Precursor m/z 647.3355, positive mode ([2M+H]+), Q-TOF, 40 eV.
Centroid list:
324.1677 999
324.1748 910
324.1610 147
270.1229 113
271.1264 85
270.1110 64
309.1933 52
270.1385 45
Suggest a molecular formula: C19H21N3O2. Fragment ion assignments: 270.1229 C15H16N3O2+. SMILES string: N1(C(=O)c2ccnc(OC3CCC3)c2)CCCC1c1ccncc1.
